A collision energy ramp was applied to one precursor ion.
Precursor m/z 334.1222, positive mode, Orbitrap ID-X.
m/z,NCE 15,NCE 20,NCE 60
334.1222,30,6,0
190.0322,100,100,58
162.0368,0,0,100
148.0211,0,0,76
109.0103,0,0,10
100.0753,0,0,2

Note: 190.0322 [C10H8NOS+] is the top peak at low CE, replaced by 162.0368 [C9H8NS+] once the energy is high.
Q: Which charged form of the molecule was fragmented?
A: [M+H]+
Q: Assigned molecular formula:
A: C16H19N3O3S
Q: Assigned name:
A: 1-[3-(1,3-benzothiazol-2-yl)propanoyl]-4-hydroxypiperidine-4-carboxamide
Q: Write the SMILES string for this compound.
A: NC(=O)C1(O)CCN(C(=O)CCc2nc3ccccc3s2)CC1
